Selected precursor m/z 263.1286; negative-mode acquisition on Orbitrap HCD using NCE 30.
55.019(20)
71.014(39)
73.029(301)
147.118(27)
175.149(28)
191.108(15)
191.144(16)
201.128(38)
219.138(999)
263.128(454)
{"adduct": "[M-H]-", "formula": "C15H20O4", "fragments": "219.138 C14H19O2-; 201.128 C14H17O-; 73.029 C3H5O2-; 71.014 C3H3O2-"}
